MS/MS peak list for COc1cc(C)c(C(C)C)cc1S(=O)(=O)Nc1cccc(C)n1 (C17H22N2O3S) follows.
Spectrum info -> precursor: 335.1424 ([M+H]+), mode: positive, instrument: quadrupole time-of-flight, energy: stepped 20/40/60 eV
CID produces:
over 30%: 105.070	227.075	335.143 | 5 to 30%: 77.039	79.054	80.050	81.057	91.054	93.070	103.055	108.068	121.065	133.065	133.102	149.097	163.112	179.108 | up to 5%: 107.055	109.067	135.081
Ion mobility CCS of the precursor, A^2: 180.2
